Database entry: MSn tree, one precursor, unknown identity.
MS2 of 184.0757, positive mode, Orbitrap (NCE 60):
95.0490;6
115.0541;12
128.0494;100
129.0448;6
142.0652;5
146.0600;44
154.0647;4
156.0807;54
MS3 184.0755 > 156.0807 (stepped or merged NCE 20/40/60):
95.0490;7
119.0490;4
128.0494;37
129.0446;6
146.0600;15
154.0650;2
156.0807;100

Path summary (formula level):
C12H10NO+ -(CO)-> C11H10N+
adduct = [M+H-H2O]+
formula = C12H11NO2
smiles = O=C(O)CCc1ccc2ccccc2n1
name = 2-quinolinepropanoic acid
